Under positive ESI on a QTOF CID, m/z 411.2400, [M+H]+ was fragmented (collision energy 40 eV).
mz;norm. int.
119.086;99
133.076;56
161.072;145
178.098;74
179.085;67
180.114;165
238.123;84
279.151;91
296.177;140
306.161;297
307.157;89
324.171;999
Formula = C23H30N4O3
Smiles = CCc1ccc(CC(=O)NCC2CCn3ncc(C(=O)N4CCOCC4)c3C2)cc1
